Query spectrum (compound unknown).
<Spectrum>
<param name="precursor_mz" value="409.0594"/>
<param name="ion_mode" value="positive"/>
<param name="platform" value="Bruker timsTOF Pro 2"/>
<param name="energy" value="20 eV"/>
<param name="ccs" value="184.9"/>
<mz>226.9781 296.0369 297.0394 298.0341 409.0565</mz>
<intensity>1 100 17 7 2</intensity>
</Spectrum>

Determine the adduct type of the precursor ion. [M+H]+
Top-ranked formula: C14H12F4N4O4S
Identify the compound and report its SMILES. c1(C(F)(F)F)cc(S(=O)(=O)N2CCCC2c2nc(C(N)=O)no2)ccc1F
